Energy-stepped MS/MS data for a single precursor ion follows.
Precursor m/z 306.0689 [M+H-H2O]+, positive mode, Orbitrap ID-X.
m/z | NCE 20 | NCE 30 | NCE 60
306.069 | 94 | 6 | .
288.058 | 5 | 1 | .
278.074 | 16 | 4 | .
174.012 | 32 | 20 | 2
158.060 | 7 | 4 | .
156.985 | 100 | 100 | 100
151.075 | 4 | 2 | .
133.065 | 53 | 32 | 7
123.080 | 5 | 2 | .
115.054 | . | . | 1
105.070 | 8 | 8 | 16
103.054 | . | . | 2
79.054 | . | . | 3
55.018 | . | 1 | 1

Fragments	278.074 C15H14ClFNO+, 174.012 C7H6ClFNO+, 156.985 C7H3ClFO+, 133.065 C9H9O+, 105.070 C8H9+
Formula	C16H15ClFNO3
Smiles	O=C(NCC1(O)CCCc2occc21)c1c(F)cccc1Cl
